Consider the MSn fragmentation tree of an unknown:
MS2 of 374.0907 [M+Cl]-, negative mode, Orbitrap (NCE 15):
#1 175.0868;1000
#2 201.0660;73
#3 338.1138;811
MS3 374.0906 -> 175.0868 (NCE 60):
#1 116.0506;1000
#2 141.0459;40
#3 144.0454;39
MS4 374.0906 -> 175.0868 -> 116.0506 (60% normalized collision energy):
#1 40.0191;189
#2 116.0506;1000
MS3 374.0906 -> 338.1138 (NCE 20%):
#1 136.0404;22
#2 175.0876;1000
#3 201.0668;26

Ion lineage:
C18H17ClN3O4- -(C8H6ClNO3)-> C10H11N2O- -(C2H5NO)-> C8H6N-
C18H17ClN3O4- -(ClH)-> C18H16N3O4-
{"formula": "C18H17N3O4", "smiles": "CNC(=O)C1Cc2ccccc2N1C(=O)Nc1ccc2c(c1)OCO2"}
